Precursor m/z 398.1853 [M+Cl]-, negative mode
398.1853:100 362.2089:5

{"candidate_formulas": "C19H29N3O4 (+0.3 ppm), C12H26F5N7 (-3.0 ppm), C13H30N7O3P (+3.1 ppm), C20H25N7 (-3.4 ppm); 15 CHNOPSFCl formulas within 5 ppm", "formula": "C19H29N3O4", "fragments": "362.2089 C19H28N3O4-", "smiles": "CC(NC(=O)c1ccoc1)C(=O)NCC1(N2CCOCC2)CCCCC1", "instrument": "Orbitrap ID-X", "collision_energy": "15% (normalized)"}
